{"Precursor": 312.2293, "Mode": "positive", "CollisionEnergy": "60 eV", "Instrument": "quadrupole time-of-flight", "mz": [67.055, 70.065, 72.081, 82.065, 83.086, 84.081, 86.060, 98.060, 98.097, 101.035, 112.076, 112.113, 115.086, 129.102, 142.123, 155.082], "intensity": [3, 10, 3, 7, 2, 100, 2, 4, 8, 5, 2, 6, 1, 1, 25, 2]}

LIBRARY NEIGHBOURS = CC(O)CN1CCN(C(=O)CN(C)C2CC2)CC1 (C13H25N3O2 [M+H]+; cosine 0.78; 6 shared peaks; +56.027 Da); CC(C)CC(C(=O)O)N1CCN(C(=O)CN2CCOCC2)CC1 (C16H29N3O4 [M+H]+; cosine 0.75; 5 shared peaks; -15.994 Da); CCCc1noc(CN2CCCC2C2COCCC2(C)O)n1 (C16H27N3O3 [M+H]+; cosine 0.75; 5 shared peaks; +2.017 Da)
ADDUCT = [M+H]+
NEUTRAL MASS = 311.2209
CANDIDATE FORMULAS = C16H29N3O3 (+3.6 ppm), C10H30N7O2P (+7.0 ppm), C16H32ClF2N (+9.3 ppm); 12 CHNOPSFCl formulas within 10 ppm
FORMULA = C16H29N3O3
FRAGMENTS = 142.123 C8H16NO+; 84.081 C5H10N+; 70.065 C4H8N+
SMILES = CC1COC(C)(C)CN1CC(=O)NC(=O)NC1CCCCC1
